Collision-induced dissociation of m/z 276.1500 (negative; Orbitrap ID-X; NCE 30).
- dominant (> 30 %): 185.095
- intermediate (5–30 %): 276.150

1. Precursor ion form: [M-H]-
2. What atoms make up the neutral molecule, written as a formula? C18H19N3
3. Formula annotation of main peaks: 185.095 C11H11N3-
4. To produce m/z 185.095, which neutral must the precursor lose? C7H7
5. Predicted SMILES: Cc1nc(-c2cccc(NCc3ccccc3)c2)[nH]c1C
